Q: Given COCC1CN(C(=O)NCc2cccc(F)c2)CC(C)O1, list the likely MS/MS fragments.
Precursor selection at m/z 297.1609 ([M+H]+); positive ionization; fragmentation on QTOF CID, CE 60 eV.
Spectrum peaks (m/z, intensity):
# >30%
109.0456
# 5-30%
70.0661	83.0294	114.0927
# <5%
72.0817	80.0495	81.0580	88.0760	89.0386	91.0544	96.0825
CCS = 166.5
